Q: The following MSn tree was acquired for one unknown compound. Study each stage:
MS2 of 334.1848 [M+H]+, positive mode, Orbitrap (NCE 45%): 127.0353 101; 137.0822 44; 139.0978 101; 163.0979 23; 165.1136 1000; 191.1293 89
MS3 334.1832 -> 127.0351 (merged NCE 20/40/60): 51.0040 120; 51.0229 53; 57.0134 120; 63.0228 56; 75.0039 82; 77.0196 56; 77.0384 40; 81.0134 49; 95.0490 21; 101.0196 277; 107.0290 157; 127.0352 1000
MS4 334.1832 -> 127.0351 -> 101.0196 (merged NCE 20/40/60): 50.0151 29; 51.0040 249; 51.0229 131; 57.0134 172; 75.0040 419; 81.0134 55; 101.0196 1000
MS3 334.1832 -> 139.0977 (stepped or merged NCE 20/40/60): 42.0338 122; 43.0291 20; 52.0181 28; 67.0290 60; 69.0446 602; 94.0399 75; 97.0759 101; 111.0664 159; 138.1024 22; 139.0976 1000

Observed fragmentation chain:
C17H22F2N5+ -(C10H17N5)-> C7H5F2+ -(C2H2)-> C5H3F2+
C17H22F2N5+ -(C11H11F2N)-> C6H11N4+
Which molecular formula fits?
C17H21F2N5
Proposed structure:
CCNc1ccnc(N2CCN(Cc3ccc(F)c(F)c3)CC2)n1
